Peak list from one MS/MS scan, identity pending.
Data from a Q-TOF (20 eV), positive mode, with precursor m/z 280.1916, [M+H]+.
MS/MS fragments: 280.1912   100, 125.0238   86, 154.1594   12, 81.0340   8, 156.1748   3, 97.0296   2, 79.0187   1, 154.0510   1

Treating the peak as [M+H]+ leaves a neutral of 280.1916 - 1.0073 = 279.1843 Da.
10 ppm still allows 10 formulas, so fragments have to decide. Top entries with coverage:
C16H25NO3 +3.2 ppm, 100%
C14H27F2NS +3.9 ppm, 90%
C14H22FN5 -5.7 ppm, 21%
C11H26ClN5O +6.2 ppm, 92%
C10H26N5O2P +6.8 ppm, 90%
Preferred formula C16H25NO3 -- +3.2 ppm, RDBE 5, strongest fragment support.
MS2 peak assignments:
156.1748 C10H22N+, loss of C6H4O3
154.1594 C10H20N+, loss of C6H6O3
125.0238 C6H5O3+, loss of C10H21N
81.0340 C5H5O+, loss of C11H21NO2
Annotated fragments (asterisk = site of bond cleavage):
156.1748 *N1CCCCCC1CC(C)C
154.1594 *N1CCCCCC1CC(C)C
125.0238 *Cc1ccc(C(=O)O)o1
81.0340 *Cc1ccc(*)o1
Which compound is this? 5-{[2-(2-methylpropyl)azepan-1-yl]methyl}furan-2-carboxylic acid, C16H25NO3, SMILES CC(C)CC1CCCCCN1Cc1ccc(C(=O)O)o1.
